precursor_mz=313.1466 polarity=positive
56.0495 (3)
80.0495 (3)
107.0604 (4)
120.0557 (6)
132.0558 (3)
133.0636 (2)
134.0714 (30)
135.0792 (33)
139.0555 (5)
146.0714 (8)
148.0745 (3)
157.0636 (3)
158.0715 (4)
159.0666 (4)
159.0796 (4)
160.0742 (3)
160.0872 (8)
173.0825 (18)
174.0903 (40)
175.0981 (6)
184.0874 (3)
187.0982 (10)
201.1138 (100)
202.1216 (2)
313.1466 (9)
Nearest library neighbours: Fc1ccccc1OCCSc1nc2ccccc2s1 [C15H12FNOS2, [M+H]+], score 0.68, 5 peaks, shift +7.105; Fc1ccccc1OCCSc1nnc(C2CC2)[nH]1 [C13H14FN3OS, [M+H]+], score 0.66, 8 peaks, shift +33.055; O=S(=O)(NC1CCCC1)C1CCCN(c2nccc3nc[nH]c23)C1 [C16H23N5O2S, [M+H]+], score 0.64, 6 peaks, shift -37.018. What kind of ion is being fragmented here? [M+H]+. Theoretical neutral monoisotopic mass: 312.1386. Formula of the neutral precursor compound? C17H17FN4O. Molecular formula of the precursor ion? C17H18FN4O+. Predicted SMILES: Fc1ccc(OCCNc2nccn3nc(C4CC4)cc23)cc1. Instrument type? Orbitrap ID-X. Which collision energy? NCE 45.
